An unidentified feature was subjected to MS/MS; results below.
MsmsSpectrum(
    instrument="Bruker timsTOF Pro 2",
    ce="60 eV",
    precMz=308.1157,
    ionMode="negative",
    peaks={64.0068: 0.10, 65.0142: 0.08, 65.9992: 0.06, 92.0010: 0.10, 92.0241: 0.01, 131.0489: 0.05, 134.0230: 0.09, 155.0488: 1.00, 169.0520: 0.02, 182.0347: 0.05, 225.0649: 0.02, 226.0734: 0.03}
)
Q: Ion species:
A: [M-H]-
Q: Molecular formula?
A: C16H15N5O2
Q: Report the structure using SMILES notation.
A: CC1CC1C(=O)Nc1ccc(-n2ncc3c(=O)[nH]cnc32)cc1
